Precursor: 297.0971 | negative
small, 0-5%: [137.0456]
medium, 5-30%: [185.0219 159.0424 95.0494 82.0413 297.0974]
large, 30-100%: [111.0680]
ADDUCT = [M-H]-
FORMULA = C13H13F3N4O
FRAGMENTS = 185.0219 C9H4F3O-; 159.0424 C8H6F3-; 111.0680 C4H7N4-
RDBE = 8
SMILES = Cc1nc(CNC(=O)Cc2cccc(C(F)(F)F)c2)n[nH]1
NAME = N-[(5-methyl-1H-1,2,4-triazol-3-yl)methyl]-2-[3-(trifluoromethyl)phenyl]acetamide
INSTRUMENT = Bruker timsTOF Pro 2
COLLISION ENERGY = 20/40/60 eV combined
CCS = 171.4
